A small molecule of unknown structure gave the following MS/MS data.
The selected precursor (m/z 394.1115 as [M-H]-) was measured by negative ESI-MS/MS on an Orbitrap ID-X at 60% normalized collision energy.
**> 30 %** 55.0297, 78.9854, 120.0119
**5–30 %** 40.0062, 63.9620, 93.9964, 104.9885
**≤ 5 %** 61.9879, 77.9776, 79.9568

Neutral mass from [M-H]-: 394.1115 + 1.0073 = 395.1188 Da.
72 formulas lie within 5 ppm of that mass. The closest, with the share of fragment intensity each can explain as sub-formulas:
C12H19F2N7O4S +0.1 ppm, 100%
C14H25N3O6S2 +0.8 ppm, 100%
C17H22ClN5O2S +1.3 ppm, 97%
C16H22N5O3PS +1.7 ppm, 100%
C11H26FN3O7S2 -2.1 ppm, 100%
Explained-intensity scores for C17H22ClN5O2S and C14H25N3O6S2 are indistinguishable; the molecular formula is C17H22ClN5O2S (+1.3 ppm, RDBE 9).
Explained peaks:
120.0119 C3H6NO2S-, loss of C14H15ClN4
93.9964 CH4NO2S-, loss of C16H17ClN4
78.9854 CH3O2S-, loss of C16H18ClN5
63.9620 O2S-, loss of C17H21ClN5
Fragment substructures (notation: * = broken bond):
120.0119 *C(C)NS(C)(=O)=O
93.9964 *NS(C)(=O)=O
78.9854 *S(C)(=O)=O
Identified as CC(NS(C)(=O)=O)c1nnc(N2CC=C(c3cccc(Cl)c3)CC2)n1C (molecular formula C17H22ClN5O2S).
WARNING: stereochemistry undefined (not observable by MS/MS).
